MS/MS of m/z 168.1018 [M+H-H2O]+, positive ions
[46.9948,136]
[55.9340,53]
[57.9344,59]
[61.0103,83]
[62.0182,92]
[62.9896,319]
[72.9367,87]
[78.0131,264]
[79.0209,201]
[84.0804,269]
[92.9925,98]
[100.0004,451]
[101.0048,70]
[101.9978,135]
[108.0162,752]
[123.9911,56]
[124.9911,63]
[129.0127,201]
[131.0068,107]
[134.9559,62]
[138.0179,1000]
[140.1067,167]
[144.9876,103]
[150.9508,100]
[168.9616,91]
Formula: C9H15NO3
Fragments: 140.1067 C8H14NO+, 84.0804 C5H10N+
Diagnostic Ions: 84.0804 = tetrahydropyridinium (piperidine type)
Smiles: CCC(=O)N1CCCCC1C(=O)O
Name: 1-propanoylpiperidine-2-carboxylic acid
Instrument: Orbitrap ID-X
Collision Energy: stepped or merged NCE 15/20/60
